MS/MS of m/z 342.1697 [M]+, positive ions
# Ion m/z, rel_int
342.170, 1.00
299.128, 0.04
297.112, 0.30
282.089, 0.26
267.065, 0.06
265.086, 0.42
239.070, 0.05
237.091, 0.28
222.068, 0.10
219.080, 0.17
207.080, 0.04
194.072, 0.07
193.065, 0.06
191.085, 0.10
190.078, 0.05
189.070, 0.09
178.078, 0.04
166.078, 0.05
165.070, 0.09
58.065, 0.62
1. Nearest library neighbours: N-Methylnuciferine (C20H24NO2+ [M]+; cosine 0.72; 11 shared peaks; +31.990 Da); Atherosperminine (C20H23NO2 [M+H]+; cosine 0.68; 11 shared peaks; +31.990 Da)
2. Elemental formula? C20H24NO4+
3. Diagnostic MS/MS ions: 58.065 = dimethyliminium
4. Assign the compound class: Alkaloids and derivatives > Aporphines
5. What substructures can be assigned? phenol; methoxy; quaternary ammonium; benzene ring
6. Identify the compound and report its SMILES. c1(O)c(OC)cc2c3c1-c1c(ccc(OC)c1O)CC3[N+](C)(C)CC2
7. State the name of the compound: Magnoflorine
8. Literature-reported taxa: Thalictrum minus, Phellodendron amurense, Zanthoxylum nitidum, Thalictrum simplex, among others
9. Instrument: Orbitrap ID-X, MSn scans merged into one pseudo-MS2
10. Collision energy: merged NCE 20/30/40/45/60
